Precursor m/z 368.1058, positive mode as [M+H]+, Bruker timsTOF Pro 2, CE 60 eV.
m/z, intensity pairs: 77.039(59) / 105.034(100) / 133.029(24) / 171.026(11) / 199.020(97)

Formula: C16H15F2N3O5. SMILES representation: c12ccc(C(=O)N3CCOCC3c3nc(C)no3)c(C)c1OC(F)(F)O2.
